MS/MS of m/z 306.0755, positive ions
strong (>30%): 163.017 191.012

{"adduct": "[M+H]+", "candidate_formulas": "C6H11F4N7OS (+0.1 ppm), C13H11F4NO3 (+2.4 ppm), C10H18ClF2NO3S (+6.0 ppm); 60 CHNOPSFCl formulas within 10 ppm", "formula": "C13H11F4NO3", "smiles": "O=C(O)C1CCN(C(=O)c2cc(F)cc(C(F)(F)F)c2)C1", "instrument": "Bruker timsTOF Pro 2", "collision_energy": "40 eV", "ccs": "162.8"}
